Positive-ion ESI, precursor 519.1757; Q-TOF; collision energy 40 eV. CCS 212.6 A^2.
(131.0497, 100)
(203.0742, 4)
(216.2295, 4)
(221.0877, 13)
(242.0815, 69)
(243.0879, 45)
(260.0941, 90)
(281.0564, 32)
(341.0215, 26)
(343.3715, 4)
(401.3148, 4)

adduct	[2M+H]+
formula	C14H13NO4
precursor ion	C28H27N2O8+
groups	carboxylic acid; amide; benzene ring; furan
smiles	O=C(O)c1ccc(CCNC(=O)c2ccco2)cc1
